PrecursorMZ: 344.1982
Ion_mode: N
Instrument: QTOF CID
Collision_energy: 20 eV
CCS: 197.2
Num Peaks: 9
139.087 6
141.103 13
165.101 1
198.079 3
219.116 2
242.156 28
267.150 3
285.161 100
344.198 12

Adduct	[M-H]-
Candidate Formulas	C19H27N3O3 (+0.7 ppm), C15H31F3NO2P (+3.0 ppm), C19H27F4N (-7.2 ppm), C17H26F3N3O (+7.8 ppm), C16H31N3O3S (-9.1 ppm); 27 CHNOPSFCl formulas within 10 ppm
Formula	C19H27N3O3
Fragments	285.161 C17H21N2O2-, 242.156 C16H20NO-, 141.103 C7H13N2O-, 139.087 C7H11N2O-
Smiles	O=C(C)NC(CC(=O)N(CC(N)=O)C1CCCC1)c1ccc(C)cc1
